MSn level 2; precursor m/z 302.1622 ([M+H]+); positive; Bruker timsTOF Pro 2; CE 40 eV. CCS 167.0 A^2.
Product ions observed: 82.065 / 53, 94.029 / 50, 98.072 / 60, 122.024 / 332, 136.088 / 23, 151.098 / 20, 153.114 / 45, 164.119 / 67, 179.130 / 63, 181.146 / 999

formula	C15H19N5O2
smiles	CCn1cnnc1C1CCN(C(=O)c2cccnc2O)CC1
